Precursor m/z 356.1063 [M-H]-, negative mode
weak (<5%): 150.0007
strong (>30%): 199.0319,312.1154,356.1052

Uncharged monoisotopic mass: 357.1147
Which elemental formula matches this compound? C18H19N3O3S
Proposed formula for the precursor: C18H18N3O3S-
Main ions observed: 312.1154 C17H18N3OS-, 199.0319 C11H7N2S-
What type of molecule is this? Amino acids, peptides, and analogues
Connectivity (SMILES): CCC(C)C(NC(=O)c1ccc2nc(-n3cccc3)sc2c1)C(=O)O
Instrument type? Orbitrap ID-X
Which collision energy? NCE 20%
